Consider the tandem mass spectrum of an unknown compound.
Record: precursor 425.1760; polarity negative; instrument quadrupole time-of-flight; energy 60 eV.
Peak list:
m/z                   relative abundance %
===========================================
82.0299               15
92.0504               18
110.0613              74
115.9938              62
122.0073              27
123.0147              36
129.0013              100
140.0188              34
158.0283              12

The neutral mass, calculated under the [M+HCOO]- assumption, is 425.1760 - 44.9982 = 380.1778 Da.
Formula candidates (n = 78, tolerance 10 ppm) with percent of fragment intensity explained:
C12H28N8O2S2 +0.3 ppm, 100%
C20H24N6S -1.4 ppm, 100%
C17H22F2N6O2 +1.5 ppm, 100%
C14H23F3N6O3 -1.5 ppm, 100%
C19H28N2O4S +2.2 ppm, 100%
Tie-break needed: C19H28N2O4S = C20H24N6S on fragment coverage. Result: C19H28N2O4S (+2.2 ppm, RDBE 7).
Identify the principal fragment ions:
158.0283 C6H8NO2S-, loss of C14H21NO4
129.0013 C5H5O2S-, loss of C15H24N2O4
115.9938 C4H4O2S-, loss of C16H25N2O4
110.0613 C6H8NO-, loss of C14H21NO5S
92.0504 C6H6N-, loss of C14H23NO6S
82.0299 C4H4NO-, loss of C16H25NO5S
Formula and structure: C19H28N2O4S; C(=O)(NC(CC)CCc1ccccc1)N1CC2C(OC)CS(=O)(=O)C2C1
A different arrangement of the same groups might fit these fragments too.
